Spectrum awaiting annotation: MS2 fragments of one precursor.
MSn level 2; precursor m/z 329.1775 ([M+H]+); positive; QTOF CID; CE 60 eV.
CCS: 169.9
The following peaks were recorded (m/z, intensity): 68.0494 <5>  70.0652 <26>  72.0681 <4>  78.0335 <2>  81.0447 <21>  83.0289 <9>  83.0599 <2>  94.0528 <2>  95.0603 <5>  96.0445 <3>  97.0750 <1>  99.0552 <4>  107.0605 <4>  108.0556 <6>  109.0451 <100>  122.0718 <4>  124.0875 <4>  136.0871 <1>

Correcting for [M+H]+, the parent compound comes out at 329.1775 - 1.0073 = 328.1702 Da.
10 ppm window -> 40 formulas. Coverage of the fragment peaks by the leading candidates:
C18H21FN4O +0.9 ppm, 100%
C15H22F2N4O2 -2.6 ppm, 100%
C16H26FN2O2P -4.2 ppm, 100%
C17H26ClFN2O -4.7 ppm, 100%
C11H18F2N10 +5.6 ppm, 100%
Tie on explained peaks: C18H21FN4O vs C11H18F2N10. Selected C18H21FN4O at +0.9 ppm, RDBE 10.
Identify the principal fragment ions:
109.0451 C7H6F+, loss of C11H16N4O; fluorobenzyl
108.0556 C5H6N3+, loss of C13H16FNO
107.0605 C6H7N2+, loss of C12H15FN2O
95.0603 C5H7N2+, loss of C13H15FN2O
81.0447 C4H5N2+, loss of C14H17FN2O
70.0652 C4H8N+, loss of C14H14FN3O; pyrrolinium (proline/pyrrolidine immonium)
68.0494 C4H6N+, loss of C14H16FN3O
Fragmentation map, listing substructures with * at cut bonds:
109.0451 *Cc1cccc(F)c1
108.0556 *N(*)Cc1ncccn1
95.0603 *Cc1ncccn1
81.0447 *c1ncccn1
The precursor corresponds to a C18H21FN4O species with structure CN(Cc1ncccn1)C1CCN(C(=O)Cc2cccc(F)c2)C1.
